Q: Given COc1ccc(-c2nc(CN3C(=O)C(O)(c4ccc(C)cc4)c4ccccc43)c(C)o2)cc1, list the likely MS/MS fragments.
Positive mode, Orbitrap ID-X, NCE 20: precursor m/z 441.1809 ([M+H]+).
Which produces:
* 135.044/10
* 202.086/35
* 222.091/16
* 288.047/4
* 395.175/8
* 423.170/100
